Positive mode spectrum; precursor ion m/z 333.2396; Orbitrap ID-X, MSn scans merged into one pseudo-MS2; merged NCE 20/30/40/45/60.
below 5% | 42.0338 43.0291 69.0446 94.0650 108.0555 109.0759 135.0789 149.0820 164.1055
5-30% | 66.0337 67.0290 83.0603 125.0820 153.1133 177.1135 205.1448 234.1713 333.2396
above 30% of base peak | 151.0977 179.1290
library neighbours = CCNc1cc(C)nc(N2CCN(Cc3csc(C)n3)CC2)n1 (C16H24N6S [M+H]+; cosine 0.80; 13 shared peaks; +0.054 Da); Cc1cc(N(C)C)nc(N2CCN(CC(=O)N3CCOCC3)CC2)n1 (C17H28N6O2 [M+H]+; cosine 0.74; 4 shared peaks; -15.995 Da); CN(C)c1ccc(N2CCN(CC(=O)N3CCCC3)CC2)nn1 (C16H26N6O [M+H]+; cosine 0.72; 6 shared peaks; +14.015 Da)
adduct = [M+H]+
formula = C17H28N6O
fragments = 205.1448 C11H17N4+; 179.1290 C9H15N4+; 151.0977 C7H11N4+
smiles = N1(CC(=O)N2CCCC2)CCN(c2nc(C)cc(NCC)n2)CC1
name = 2-{4-[4-(ethylamino)-6-methylpyrimidin-2-yl]piperazin-1-yl}-1-(pyrrolidin-1-yl)ethan-1-one
